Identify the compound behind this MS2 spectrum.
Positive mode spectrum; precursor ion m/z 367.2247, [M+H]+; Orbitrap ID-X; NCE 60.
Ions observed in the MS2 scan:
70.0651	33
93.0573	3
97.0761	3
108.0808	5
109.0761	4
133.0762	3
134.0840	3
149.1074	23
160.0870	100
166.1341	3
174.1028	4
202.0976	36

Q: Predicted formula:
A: C20H26N6O
Q: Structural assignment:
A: Cc1nc2ccnn2c(C)c1CCC(=O)N1CCCC1c1c(C)n[nH]c1C
